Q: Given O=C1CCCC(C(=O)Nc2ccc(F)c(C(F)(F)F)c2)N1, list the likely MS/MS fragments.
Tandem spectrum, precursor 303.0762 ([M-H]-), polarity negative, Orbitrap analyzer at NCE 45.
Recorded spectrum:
|| Ion m/z || RA % ||
|| 41.998 || 10 ||
|| 81.034 || 3 ||
|| 96.045 || 15 ||
|| 98.061 || 3 ||
|| 124.040 || 5 ||
|| 178.028 || 100 ||
|| 303.076 || 11 ||
